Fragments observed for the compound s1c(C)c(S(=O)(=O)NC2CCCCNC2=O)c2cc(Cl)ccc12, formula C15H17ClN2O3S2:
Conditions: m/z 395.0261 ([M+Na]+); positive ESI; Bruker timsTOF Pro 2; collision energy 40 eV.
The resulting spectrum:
strong (>30%): 82.065 [C5H8N+] 111.092 [C6H11N2+] 155.026 156.031 192.049 200.975
medium (5-30%): 84.084 105.035
